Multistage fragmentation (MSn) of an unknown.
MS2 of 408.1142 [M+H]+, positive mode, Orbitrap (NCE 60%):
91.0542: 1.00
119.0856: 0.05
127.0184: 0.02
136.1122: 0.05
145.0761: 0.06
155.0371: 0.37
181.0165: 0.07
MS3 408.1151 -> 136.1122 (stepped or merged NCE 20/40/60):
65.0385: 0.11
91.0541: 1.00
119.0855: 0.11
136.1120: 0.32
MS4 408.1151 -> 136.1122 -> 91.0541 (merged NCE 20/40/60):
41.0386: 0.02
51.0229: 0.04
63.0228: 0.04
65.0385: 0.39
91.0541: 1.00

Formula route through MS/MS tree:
C19H23ClN3O3S+ -(C10H9ClN2O3S)-> C9H14N+ -(C2H7N)-> C7H7+
1. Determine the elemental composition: C19H22ClN3O3S
2. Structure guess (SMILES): C(CCc1ccccc1)NC(=O)Nc1ccc(Cl)c(N2CCCS2(=O)=O)c1
